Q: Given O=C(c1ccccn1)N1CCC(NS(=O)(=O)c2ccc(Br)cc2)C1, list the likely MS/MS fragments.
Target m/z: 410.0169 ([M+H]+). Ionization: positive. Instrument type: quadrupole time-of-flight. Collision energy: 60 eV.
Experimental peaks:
#Ion m/z|relative abundance (%)
78.0343|100
106.0287|8
146.0707|2
154.9497|8
Collision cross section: 185.0
